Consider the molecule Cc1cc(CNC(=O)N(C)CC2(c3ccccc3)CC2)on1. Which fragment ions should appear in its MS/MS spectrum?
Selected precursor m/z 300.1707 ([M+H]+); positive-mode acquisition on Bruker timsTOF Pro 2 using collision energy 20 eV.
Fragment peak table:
162.128/100 (C11H16N+) | 300.172/12 (C17H22N3O2+) | 188.108/7 (C12H14NO+) | 131.086/6 (C10H11+) | 133.089/2 (C9H11N+) | 170.093/2 (C7H12N3O2+)
Collision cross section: 166.1
